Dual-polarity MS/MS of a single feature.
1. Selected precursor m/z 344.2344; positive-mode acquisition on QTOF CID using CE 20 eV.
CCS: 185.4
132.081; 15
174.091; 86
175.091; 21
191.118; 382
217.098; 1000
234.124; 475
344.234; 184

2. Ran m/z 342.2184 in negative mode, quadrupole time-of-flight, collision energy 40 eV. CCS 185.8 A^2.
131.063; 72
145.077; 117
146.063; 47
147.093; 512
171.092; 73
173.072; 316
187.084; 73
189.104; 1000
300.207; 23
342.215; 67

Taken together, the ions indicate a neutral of 343.2271 from 344.2344 as [M+H]+, 343.2257 from 342.2184 as [M-H]-.
Which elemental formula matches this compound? C20H29N3O2
Which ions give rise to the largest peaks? from the [M-H]- precursor, 189.104 C11H13N2O-; 173.072 C10H9N2O-; 171.092 C11H11N2-; 147.093 C9H11N2-; 145.077 C9H9N2-
Q: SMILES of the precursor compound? CC(=O)Nc1cccc2c1CCN(C(=O)NC1CCCCCCC1)C2
